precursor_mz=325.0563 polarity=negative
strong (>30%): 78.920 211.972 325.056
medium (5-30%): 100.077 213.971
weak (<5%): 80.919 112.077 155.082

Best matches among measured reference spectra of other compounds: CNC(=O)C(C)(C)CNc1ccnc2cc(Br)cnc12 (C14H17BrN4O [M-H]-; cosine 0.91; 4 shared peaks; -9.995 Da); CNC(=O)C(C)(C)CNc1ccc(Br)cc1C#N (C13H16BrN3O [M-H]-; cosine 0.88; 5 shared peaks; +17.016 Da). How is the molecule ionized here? [M-H]-. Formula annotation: C14H19BrN2O2. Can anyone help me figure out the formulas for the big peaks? 211.972 C8H7BrNO-; 100.077 C5H10NO-; 78.920 Br-. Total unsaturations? 6. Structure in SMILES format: CCCNC(=O)CCNC(=O)c1cc(C)cc(Br)c1. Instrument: Bruker timsTOF Pro 2. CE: stepped 20/40/60 eV. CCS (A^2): 172.0.
